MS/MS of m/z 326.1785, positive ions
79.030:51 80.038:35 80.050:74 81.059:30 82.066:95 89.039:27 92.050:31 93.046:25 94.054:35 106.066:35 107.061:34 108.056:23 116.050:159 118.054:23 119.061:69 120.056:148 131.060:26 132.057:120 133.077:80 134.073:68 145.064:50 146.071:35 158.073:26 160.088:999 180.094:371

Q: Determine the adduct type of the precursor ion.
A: [M+H]+
Q: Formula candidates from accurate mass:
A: C17H25ClFN3 (-2.7 ppm), C18H20FN5 (+2.9 ppm), C11H28N5O2PS (+3.4 ppm), C14H25F2NO5 (+3.5 ppm); 25 CHNOPSFCl formulas within 10 ppm
Q: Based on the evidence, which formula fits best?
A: C18H20FN5
Q: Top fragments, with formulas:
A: 180.094 C9H11FN3+; 160.088 C9H10N3+; 116.050 C8H6N+
Q: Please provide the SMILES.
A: c1cncnc1N1CC(F)CC1CN(C)Cc1cccc(C#N)c1
Q: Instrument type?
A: Bruker timsTOF Pro 2
Q: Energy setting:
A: 60 eV
Q: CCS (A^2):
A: 177.2
